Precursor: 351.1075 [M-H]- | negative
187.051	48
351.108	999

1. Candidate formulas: C16H15F3N4O2 (+0.2 ppm), C15H22F2O5S (-2.3 ppm), C19H17FN4S (-2.9 ppm); 50 CHNOPSFCl formulas within 5 ppm
2. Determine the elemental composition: C16H15F3N4O2
3. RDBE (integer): 10
4. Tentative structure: Cc1nn(CC(F)(F)F)cc1C(=O)Nc1ccc2c(c1)C(=O)NCC2
5. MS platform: Orbitrap ID-X
6. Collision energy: NCE 20
